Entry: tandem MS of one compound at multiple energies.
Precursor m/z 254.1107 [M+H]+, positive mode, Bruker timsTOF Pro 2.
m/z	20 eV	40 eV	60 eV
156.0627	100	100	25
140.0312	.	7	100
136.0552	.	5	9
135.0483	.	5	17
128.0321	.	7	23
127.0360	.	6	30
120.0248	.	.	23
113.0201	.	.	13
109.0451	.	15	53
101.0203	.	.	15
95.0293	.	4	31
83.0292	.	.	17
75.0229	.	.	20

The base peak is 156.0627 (C8H8F2N+) when the collision energy is low and 140.0312 (C7H4F2N+) when it is high.
Top-ranked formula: C12H13F2N3O. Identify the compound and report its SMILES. CN(CC(=O)NCCC#N)c1c(F)cccc1F.
